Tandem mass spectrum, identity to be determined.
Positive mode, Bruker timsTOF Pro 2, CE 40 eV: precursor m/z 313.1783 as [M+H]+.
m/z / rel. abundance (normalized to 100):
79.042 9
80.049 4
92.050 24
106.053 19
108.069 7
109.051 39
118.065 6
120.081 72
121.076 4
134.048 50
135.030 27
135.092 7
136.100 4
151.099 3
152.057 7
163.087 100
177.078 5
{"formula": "C16H20N6O", "smiles": "CCC(NC(=O)Nc1nn(C(C)C)cc1C#N)c1ccncc1"}
